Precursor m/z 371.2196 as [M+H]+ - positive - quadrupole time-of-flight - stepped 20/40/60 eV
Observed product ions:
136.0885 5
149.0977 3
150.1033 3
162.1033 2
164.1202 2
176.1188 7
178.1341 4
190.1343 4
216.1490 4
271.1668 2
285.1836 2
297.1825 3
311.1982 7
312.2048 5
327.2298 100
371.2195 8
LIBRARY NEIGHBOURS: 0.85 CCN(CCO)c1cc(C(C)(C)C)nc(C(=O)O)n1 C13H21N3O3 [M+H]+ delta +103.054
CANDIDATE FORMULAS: C19H26N6O2 (+1.6 ppm), C15H31FN2O7 (+2.1 ppm), C11H31ClN10S (-5.2 ppm), C11H27FN8O5 (+9.4 ppm); 51 CHNOPSFCl formulas within 10 ppm
FORMULA: C19H26N6O2
NEUTRAL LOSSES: CO2 (carbon dioxide) to 327.2298
SMILES: n1ncn(C2CC2)c1C1CCN(c2cc(C(C)(C)C)nc(C(=O)O)n2)CC1
